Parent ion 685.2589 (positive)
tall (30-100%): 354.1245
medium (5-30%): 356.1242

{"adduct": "[2M+Na]+", "formula": "C17H21N3O2S", "fragments": "354.1245 C17H21N3NaO2S+", "instrument": "Bruker timsTOF Pro 2", "collision_energy": "40 eV", "ccs": "252.4"}
